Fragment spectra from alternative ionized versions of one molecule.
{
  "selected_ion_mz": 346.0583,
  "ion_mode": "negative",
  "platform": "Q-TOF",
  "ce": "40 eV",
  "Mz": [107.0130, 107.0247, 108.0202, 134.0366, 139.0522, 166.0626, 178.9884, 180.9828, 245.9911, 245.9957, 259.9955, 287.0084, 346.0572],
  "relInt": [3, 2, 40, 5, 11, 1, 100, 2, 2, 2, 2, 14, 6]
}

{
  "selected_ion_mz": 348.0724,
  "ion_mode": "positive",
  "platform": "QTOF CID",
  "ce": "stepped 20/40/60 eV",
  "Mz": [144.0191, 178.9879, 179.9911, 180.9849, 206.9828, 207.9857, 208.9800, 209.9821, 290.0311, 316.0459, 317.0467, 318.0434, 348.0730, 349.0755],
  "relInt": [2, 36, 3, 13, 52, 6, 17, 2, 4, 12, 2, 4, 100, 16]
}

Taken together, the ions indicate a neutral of 347.0656 from 346.0583 as [M-H]-, 347.0651 from 348.0724 as [M+H]+.
Q: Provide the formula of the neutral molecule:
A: C14H13ClF3N3O2
Q: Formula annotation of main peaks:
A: from the [M-H]- precursor, 178.9884 C7H3ClF3-, 139.0522 C6H7N2O2-, 108.0202 C4H2N3O-
Q: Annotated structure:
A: O(C)CCn1cc(NC(=O)c2cc(Cl)cc(C(F)(F)F)c2)cn1
